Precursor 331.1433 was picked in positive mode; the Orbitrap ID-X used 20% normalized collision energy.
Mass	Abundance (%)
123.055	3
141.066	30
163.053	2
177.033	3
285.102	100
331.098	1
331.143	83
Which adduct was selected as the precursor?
[M+H]+
Neutral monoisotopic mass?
330.1362
Give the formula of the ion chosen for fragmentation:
C13H23N4O4S+
Top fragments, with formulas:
285.102 C11H17N4O3S+, 177.033 C5H9N2O3S+, 141.066 C6H9N2O2+, 123.055 C6H7N2O+
The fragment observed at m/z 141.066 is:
C6H9N2O2+
What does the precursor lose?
C2H6O (ethanol) to 285.102
Which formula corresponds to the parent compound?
C13H22N4O4S
Rings/DBs:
5
Groups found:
sulfonamide, carbamate, imidazole
Canonical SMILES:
Cn1cc(S(=O)(=O)N2CCCN(C(=O)OCC)CC2)nc1C
